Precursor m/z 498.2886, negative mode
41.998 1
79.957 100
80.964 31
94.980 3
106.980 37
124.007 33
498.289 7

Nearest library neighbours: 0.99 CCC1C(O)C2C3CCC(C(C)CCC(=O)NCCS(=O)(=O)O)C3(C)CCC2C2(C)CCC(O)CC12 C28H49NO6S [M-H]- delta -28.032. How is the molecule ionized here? [M-H]-. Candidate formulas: C27H38FN5O3 (0.0 ppm), C26H45NO6S (-1.8 ppm), C27H41N5O2S (-4.4 ppm), C27H47ClNO3P (-4.7 ppm); 53 CHNOPSFCl formulas within 5 ppm. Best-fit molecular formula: C26H45NO6S. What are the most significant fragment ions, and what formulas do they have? 124.007 C2H6NO3S-, 106.980 C2H3O3S-, 80.964 HO3S-, 79.957 O3S-. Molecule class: Lipids and lipid-like molecules > Steroids and steroid derivatives > Bile acids, alcohols and derivatives. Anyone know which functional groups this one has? amide; alcohol; sulfonic acid; steroid-type tetracycle. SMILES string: CC(CCC(=O)NCCS(=O)(=O)O)C1CCC2C3C(O)CC4CC(O)CCC4(C)C3CCC12C. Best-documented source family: Hominidae. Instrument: Orbitrap ID-X. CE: NCE 75.
